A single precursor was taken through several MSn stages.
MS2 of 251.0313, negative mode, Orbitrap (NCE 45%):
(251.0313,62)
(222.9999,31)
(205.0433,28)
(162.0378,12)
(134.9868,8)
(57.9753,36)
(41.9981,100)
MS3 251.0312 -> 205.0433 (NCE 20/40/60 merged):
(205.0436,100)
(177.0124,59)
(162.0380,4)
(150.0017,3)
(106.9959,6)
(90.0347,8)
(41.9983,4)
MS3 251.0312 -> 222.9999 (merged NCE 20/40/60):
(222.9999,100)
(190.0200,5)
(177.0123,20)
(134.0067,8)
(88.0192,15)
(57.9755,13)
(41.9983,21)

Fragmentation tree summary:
C11H11N2OS2- -(CH2S)-> C10H9N2OS-
C11H11N2OS2- -(C2H4)-> C9H7N2OS2-
1. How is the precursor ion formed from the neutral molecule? [M-H]-
2. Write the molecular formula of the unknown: C11H12N2OS2
3. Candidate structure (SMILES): CSc1nc2sc3c(c2c(=O)[nH]1)CCCC3
